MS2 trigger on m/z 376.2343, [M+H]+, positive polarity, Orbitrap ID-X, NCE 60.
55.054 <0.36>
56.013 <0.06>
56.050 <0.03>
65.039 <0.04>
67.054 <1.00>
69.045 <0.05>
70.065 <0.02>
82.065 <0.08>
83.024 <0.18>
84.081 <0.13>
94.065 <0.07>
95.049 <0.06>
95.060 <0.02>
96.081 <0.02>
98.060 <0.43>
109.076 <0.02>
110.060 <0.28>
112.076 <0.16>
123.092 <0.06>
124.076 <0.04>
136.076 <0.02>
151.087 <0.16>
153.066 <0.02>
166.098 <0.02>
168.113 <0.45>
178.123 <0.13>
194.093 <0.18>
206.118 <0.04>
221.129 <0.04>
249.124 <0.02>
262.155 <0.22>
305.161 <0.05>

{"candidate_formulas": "C19H29N5O3 (0.0 ppm), C10H31FN9O3P (-0.3 ppm), C16H30FN5O4 (-3.1 ppm); 16 CHNOPSFCl formulas within 5 ppm", "formula": "C19H29N5O3", "diagnostic_ions": "84.081 = tetrahydropyridinium (piperidine type)", "smiles": "Cc1noc(C2CCN(C(=O)C3CCN(C(=O)N4CCCC4)CC3)CC2)n1"}
